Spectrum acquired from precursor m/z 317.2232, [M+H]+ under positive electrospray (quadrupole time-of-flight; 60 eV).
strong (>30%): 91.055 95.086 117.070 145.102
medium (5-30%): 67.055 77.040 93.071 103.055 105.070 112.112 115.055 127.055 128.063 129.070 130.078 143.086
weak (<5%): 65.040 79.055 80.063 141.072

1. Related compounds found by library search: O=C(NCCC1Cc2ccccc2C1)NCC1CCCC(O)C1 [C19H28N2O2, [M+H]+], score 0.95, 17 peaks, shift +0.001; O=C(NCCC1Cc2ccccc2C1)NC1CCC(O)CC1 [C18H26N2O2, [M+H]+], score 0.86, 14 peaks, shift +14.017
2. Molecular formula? C19H28N2O2
3. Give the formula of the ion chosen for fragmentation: C19H29N2O2+
4. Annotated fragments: 145.102 C11H13+, 117.070 C9H9+, 115.055 C9H7+, 95.086 C7H11+, 91.055 C7H7+
5. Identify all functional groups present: alcohol; urea; benzene ring
6. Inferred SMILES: CC1(CNC(=O)NCC2CCCC(O)C2)Cc2ccccc2C1
